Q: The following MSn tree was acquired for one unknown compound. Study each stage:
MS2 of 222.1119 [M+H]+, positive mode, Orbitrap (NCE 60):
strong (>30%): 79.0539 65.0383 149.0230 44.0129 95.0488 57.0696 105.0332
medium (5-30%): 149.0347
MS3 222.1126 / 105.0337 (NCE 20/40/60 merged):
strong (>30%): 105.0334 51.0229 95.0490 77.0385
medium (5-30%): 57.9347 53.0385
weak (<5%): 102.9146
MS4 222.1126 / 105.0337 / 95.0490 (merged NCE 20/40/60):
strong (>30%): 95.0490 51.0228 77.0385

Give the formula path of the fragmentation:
C12H16NO3+, minus C5H11NO2 gives C7H5O+
1. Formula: C12H15NO3
2. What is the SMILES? CC(C)(C)NC(=O)c1ccc(C(=O)O)cc1
